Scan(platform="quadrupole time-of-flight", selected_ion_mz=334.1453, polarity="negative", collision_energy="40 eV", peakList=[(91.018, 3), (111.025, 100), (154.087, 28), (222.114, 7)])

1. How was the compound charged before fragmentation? [M-H]-
2. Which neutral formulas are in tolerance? C18H22FNO4 (-2.1 ppm), C13H25N3O5S (+3.2 ppm), C16H30ClNS2 (+5.2 ppm), C10H23F2N3O7 (+6.5 ppm), C14H26FN3OS2 (+7.3 ppm); 44 CHNOPSFCl formulas within 10 ppm
3. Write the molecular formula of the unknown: C18H22FNO4
4. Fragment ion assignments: 222.114 C12H16NO3-, 154.087 C8H12NO2-, 111.025 C6H4FO-
5. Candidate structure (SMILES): O=C(O)C1CC12CCN(C(=O)CCCOc1cccc(F)c1)CC2
